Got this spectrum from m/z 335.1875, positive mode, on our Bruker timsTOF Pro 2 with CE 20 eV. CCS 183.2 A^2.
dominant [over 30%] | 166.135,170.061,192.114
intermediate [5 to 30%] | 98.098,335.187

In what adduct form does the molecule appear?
[M+H]+
What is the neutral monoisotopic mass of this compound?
334.1794
Formula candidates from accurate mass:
C9H25ClF2N8O (-1.7 ppm), C20H22N4O (+2.6 ppm), C16H30O5S (-3.5 ppm); 31 CHNOPSFCl formulas within 10 ppm
What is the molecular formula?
C20H22N4O
Give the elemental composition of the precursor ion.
C20H23N4O+
Top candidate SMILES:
O=C(c1ccc(-c2ccccc2)[nH]1)N1CCC(Cn2cccn2)CC1
